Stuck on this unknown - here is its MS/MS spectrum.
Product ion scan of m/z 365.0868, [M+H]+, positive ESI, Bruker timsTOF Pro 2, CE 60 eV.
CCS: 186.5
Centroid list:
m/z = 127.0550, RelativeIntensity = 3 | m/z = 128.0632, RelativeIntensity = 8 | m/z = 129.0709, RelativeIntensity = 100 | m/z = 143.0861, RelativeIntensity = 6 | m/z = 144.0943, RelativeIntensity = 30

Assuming [M+H]+, what neutral mass results? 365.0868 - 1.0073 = 364.0795 Da.
Allowing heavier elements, C17H21BrN2O2 fits at +2.4 ppm (RDBE 8).
Key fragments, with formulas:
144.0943 C11H12+, loss of C6H10BrN2O2
143.0861 C11H11+, loss of C6H11BrN2O2
129.0709 C10H9+, loss of C7H13BrN2O2
128.0632 C10H8+, loss of C7H14BrN2O2
Product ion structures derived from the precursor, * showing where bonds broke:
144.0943 *c1cccc2c1CC(C)(C)C2*
143.0861 *c1cccc2c1CC(C)(C)C2*
Conclusion: N-(4-bromo-2,2-dimethyl-2,3-dihydro-1H-inden-1-yl)-6-oxopiperidine-3-carboxamide, C17H21BrN2O2, CC1(C)Cc2c(Br)cccc2C1NC(=O)C1CCC(=O)NC1.
